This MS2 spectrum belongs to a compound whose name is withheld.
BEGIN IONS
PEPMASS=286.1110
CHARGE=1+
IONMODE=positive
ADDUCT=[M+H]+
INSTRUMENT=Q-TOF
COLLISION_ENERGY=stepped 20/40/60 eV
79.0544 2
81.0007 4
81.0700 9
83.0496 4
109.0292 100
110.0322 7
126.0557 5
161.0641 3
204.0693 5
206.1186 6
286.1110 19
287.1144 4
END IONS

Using [M+H]+, the arithmetic 286.1110 - 1.0073 gives 285.1037 Da for M.
Accurate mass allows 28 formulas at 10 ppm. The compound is C13H19NO4S (+0.9 ppm, 5 rings plus double bonds).
Can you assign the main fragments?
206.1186 C12H16NO2+, loss of CH4O2S
204.0693 C8H14NO3S+, loss of C5H6O
161.0641 C7H13O2S+, loss of C6H7NO2
126.0557 C6H8NO2+, loss of C7H12O2S
109.0292 C6H5O2+, loss of C7H15NO2S
83.0496 C5H7O+, loss of C8H13NO3S
81.0700 C6H9+, loss of C7H11NO4S
81.0007 CH5O2S+, loss of C12H15NO2
Likely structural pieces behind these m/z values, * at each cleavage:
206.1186 *C1CCCCC1NC(=O)c1ccc(C)o1
204.0693 *C(=O)NC1CCCCC1S(C)(=O)=O
161.0641 *C1CCCCC1S(C)(=O)=O
126.0557 *NC(=O)c1ccc(C)o1
Record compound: N-[(1R,2R)-2-methanesulfonylcyclohexyl]-5-methylfuran-2-carboxamide [C13H19NO4S] Cc1ccc(C(=O)NC2CCCCC2S(C)(=O)=O)o1
